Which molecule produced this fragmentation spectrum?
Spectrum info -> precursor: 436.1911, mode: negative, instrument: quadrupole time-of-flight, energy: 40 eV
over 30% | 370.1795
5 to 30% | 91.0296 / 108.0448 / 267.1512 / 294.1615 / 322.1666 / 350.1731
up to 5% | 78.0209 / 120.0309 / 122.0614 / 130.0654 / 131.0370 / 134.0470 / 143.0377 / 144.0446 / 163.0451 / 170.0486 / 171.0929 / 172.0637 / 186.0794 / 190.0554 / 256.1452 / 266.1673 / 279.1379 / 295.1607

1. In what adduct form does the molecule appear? [M+HCOO]-
2. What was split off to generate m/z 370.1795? CH3FO2
3. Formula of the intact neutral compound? C18H23F2N7O
4. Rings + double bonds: 10
5. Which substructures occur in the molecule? amide, aniline nitrogen, pyrrolidine
6. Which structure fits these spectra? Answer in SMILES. CC1(C(=O)NCC23CCCC2CN(c2ccc4nnnn4n2)C3)CC(F)(F)C1
